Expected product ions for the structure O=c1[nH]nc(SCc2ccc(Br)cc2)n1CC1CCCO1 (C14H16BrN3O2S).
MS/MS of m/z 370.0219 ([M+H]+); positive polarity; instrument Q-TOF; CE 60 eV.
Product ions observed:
89.039 17 C7H5+
90.047 27 C7H6+
168.965 100 C7H6Br+
CCS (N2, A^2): 168.5
